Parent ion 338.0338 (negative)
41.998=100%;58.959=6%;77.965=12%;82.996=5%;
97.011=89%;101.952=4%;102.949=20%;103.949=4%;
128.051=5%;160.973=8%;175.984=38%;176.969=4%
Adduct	[M-H]-
Formula	C12H15F2NO4S2
Precursor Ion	C12H14F2NO4S2-
Smiles	Cc1ccsc1S(=O)(=O)NC(=O)C(F)(F)C1CCOCC1
Instrument	Orbitrap ID-X
Collision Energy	NCE 60
